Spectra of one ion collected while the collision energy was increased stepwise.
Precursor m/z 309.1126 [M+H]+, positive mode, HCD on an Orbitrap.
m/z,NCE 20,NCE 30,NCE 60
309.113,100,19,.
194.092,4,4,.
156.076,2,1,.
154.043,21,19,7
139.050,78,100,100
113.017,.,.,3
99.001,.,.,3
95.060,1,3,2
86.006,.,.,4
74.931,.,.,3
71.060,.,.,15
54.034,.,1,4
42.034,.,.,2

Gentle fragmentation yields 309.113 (C12H17N6O2S+) as the main ion, while stronger fragmentation makes 139.050 (C6H7N2O2+) the main ion.
Q: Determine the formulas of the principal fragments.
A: 154.043 C6H8N3S+; 139.050 C6H7N2O2+; 71.060 C3H7N2+
Q: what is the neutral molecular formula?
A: C12H16N6O2S
Q: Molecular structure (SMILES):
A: COc1nn(C)cc1C(=O)NC1CN(c2nnc(C)s2)C1
